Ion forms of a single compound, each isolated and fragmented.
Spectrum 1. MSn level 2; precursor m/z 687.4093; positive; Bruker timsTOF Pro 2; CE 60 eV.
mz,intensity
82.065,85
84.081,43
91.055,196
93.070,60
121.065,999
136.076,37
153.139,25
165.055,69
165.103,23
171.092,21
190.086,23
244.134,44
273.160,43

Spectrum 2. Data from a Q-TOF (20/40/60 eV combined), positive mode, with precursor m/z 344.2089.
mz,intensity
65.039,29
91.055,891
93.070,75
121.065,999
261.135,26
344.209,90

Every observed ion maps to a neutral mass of 343.2010 from 687.4093 as [2M+H]+; 343.2016 from 344.2089 as [M+H]+.
formula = C18H25N5O2
fragments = from the [M+H]+ precursor, 121.065 C8H9O+; 93.070 C7H9+; 91.055 C7H7+
smiles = n1nn(C2CCNCC2)c(C)c1C(=O)N(C)Cc1ccccc1OC
